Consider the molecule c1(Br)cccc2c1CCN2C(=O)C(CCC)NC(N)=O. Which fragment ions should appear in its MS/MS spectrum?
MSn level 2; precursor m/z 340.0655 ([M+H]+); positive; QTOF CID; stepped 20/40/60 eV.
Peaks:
Mass,relative abundance,ion
115.087,1.00,C5H11N2O+
72.081,0.71,C4H10N+
143.082,0.32,C6H11N2O2+
299.060,0.07,
117.057,0.04,C8H7N+
145.053,0.03,C9H7NO+
Collision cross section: 170.2
